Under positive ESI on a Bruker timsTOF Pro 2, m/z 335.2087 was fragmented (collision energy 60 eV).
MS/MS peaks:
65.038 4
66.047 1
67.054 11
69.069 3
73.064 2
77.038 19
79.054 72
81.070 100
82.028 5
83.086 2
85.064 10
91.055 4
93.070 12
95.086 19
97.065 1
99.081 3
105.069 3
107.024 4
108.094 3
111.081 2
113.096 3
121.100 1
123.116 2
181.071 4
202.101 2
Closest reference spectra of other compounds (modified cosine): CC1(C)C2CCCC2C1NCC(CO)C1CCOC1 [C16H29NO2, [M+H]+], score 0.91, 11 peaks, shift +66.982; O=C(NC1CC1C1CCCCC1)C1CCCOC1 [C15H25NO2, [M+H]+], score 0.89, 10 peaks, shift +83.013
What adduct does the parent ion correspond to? [M+H]+
Formula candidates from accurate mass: C16H31ClN2O3 (-2.7 ppm), C17H26N4O3 (+2.8 ppm), C12H27ClN8O (+5.4 ppm), C14H30N4O3S (-7.3 ppm), C12H24F2N8O (-8.0 ppm); 19 CHNOPSFCl formulas within 10 ppm
Molecular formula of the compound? C17H26N4O3
Structure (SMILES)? CCC1(CC)C(Nc2c(C#N)c(=O)n(C)c(=O)n2C)C(C)C1OC
